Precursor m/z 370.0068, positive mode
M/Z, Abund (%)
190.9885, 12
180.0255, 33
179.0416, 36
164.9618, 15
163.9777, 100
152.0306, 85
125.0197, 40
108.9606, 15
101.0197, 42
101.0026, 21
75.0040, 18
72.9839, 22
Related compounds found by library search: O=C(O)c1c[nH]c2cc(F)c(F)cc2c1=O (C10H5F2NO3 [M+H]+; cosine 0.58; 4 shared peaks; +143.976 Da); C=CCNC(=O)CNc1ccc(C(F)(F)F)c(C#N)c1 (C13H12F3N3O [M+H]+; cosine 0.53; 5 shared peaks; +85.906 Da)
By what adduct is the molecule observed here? [M+H]+
Which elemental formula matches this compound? C14H7Cl2F2N5O
Elucidated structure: O=c1c(Cl)c(Cl)cnn1-c1cc(Nc2c(F)cccc2F)ncn1
Instrument: Orbitrap ID-X, MSn scans merged into one pseudo-MS2
Collision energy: stepped or merged NCE 20/40/45/60
